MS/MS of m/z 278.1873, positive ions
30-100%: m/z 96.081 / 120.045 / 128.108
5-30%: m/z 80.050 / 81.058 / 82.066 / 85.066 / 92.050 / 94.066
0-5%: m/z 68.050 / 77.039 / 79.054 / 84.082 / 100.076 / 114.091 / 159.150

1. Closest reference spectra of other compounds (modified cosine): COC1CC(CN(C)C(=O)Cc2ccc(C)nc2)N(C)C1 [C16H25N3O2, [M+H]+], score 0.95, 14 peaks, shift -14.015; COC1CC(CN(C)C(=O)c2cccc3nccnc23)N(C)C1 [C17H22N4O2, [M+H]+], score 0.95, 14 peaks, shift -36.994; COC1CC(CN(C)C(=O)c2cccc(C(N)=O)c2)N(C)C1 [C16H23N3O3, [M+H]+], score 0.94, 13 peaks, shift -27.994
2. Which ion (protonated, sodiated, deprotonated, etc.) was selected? [M+H]+
3. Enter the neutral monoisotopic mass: 277.1790
4. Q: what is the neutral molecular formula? C15H23N3O2
5. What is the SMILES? c1ccncc1CC(=O)N(C)CC1CC(OC)CN1C
6. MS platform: Bruker timsTOF Pro 2
7. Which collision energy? 40 eV
